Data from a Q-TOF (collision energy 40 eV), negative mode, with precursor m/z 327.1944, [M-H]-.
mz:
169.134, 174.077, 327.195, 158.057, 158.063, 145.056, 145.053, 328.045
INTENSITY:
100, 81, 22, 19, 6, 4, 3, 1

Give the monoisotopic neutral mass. 328.2012. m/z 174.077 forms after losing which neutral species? C9H15NO. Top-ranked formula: C17H24N6O. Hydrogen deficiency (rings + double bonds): 9. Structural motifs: amide; tertiary amine; pyridine. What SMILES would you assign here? CC(C(=O)NCc1nc(-c2cccnc2)n[nH]1)N1CCCCCC1.
